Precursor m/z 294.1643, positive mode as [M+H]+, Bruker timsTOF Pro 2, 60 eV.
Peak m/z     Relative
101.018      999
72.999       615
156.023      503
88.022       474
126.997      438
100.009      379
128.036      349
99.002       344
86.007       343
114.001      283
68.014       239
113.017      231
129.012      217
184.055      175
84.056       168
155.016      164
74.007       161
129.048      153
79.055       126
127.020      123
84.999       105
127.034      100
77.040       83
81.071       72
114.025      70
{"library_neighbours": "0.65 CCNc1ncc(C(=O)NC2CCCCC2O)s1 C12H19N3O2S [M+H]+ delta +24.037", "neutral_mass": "293.1562", "formula": "C15H23N3OS", "smiles": "CCNc1ncc(C(=O)N2CC3(CCC3)C2C(C)C)s1", "name": "N-ethyl-5-[1-(propan-2-yl)-2-azaspiro[3.3]heptane-2-carbonyl]-1,3-thiazol-2-amine"}
